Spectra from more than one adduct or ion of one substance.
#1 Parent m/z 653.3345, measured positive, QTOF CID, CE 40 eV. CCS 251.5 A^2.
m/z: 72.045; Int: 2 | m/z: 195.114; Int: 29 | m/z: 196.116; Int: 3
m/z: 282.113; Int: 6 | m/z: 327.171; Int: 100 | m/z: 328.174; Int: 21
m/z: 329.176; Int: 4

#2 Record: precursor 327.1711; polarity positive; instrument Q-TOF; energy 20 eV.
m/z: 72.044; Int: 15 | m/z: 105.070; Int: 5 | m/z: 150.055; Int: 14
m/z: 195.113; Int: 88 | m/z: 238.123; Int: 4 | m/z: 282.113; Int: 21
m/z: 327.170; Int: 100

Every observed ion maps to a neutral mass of 326.1636 from 653.3345 as [2M+H]+; 326.1638 from 327.1711 as [M+H]+.
{"formula": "C19H22N2O3", "fragments": "from the [M+H]+ precursor, 282.113 C17H16NO3+; 195.113 C10H15N2O2+; 150.055 C8H8NO2+; 105.070 C8H9+; 72.044 C3H6NO+", "smiles": "COc1cc(C(=O)N(C)C)ccc1NC(=O)Cc1ccccc1C"}
